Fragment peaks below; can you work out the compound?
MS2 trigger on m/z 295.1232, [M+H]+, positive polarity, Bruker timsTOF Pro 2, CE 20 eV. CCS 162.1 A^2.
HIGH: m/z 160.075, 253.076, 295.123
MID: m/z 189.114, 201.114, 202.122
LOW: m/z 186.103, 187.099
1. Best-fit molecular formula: C13H18N4O2S
2. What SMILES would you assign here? CCS(=O)(=O)Nc1ccccc1-c1nncn1C(C)C
